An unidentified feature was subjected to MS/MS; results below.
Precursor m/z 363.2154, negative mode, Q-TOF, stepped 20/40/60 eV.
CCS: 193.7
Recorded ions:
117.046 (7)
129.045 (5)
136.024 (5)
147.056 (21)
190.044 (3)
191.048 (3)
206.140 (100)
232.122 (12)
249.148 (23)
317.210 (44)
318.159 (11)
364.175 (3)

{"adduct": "[M+HCOO]-", "fragments": "317.210 C16H25N6O-; 249.148 C11H17N6O-; 206.140 C10H16N5-", "formula": "C16H26N6O", "rdbe": "7", "groups": "aniline nitrogen; urea; pyrrolidine; pyrimidine; prenyl", "name": "1-({1-[6-(methylamino)pyrimidin-4-yl]pyrrolidin-2-yl}methyl)-3-(3-methylbut-2-en-1-yl)urea", "smiles": "CNc1cc(N2CCCC2CNC(=O)NCC=C(C)C)ncn1"}
